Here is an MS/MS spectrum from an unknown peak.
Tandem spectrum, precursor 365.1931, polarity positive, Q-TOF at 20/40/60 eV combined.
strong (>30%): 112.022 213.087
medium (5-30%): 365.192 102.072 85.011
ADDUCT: [M+H]+
FORMULA: C17H25FN6S
SMILES: Cc1ncsc1CN1CC(F)CC1CN(C)Cc1nc(C2CC2)n[nH]1
